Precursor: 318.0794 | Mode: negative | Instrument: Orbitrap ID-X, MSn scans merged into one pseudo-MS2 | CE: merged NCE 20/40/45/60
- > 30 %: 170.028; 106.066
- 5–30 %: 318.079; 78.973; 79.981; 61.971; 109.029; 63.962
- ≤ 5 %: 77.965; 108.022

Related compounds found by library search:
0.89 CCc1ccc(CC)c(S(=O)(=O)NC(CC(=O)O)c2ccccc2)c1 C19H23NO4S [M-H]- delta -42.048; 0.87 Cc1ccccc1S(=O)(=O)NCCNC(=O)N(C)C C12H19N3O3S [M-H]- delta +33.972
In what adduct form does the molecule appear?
[M-H]-
Empirical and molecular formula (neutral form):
C16H17NO4S
Identify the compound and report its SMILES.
Cc1ccc(S(=O)(=O)NCC2COc3ccccc3O2)cc1
